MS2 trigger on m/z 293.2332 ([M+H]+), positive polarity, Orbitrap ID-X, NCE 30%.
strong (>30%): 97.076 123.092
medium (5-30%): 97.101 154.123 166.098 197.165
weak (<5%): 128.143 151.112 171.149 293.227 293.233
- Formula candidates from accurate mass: C16H28N4O (-1.3 ppm), C15H32O5 (+3.2 ppm), C9H25FN10 (+4.0 ppm)
- Formula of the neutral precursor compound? C16H28N4O
- Identify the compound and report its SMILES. Cc1c(C(C)NC(=O)N(C)CC2CCCCC2)cnn1C
